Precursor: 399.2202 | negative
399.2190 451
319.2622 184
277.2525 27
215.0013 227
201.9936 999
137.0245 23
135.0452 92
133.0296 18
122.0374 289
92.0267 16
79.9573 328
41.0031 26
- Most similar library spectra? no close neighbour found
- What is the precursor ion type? [M-H]-
- Possible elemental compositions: C16H37ClN4O3S (0.0 ppm), C12H27F3N10O2 (+1.1 ppm), C23H33N2O2P (-1.2 ppm), C22H37FOS2 (+1.2 ppm), C21H36O5S (-2.2 ppm); 33 CHNOPSFCl formulas within 5 ppm
- Which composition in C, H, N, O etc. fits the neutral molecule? C21H36O5S
- Report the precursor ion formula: C21H35O5S-
- 2D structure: CC(C)CCCCCCCCCCCCc1cc(O)cc(OS(=O)(=O)O)c1
- Compound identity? Panosialin wA
- Instrument: Orbitrap ID-X, MSn scans merged into one pseudo-MS2
- Energy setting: merged NCE 20/40/60
